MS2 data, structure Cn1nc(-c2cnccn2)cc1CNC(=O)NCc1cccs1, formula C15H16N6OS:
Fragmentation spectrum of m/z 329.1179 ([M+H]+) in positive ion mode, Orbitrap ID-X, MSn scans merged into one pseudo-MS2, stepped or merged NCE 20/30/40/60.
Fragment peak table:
44.9794 11.5; 53.0386 25.7; 56.0131 29.2; 97.0105 71.4; 104.0494 4.3; 118.0524 11.2; 131.0603 23.1; 161.0820 49.9; 173.0821 36.4; 216.0880 100.0; 245.1143 30.0; 329.1174 46.7
